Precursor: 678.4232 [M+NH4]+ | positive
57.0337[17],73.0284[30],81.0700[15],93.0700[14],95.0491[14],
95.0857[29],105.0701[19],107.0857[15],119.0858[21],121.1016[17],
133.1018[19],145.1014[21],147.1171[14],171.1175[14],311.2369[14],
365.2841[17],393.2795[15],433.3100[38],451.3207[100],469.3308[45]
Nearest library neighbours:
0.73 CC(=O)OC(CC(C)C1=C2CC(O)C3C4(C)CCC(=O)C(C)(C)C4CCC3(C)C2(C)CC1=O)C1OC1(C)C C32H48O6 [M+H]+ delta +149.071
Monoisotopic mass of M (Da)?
660.3873
What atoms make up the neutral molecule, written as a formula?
C37H56O10
What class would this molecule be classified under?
Lipids and lipid-like molecules > Steroids and steroid derivatives > Cycloartanols and derivatives
Which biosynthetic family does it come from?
Terpenoids; Triterpenoids
Compound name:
26-Deoxyactein
What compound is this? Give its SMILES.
CC(=O)OC1CC23CC24CCC(OC2OCC(O)C(O)C2O)C(C)(C)C4CCC3C2(C)CC3OC4(CC(C)C3C12C)OCC1(C)OC14
What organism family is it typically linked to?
Ranunculaceae
Instrument:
Orbitrap ID-X, MSn scans merged into one pseudo-MS2
Which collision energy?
NCE 15/20/40/60 merged
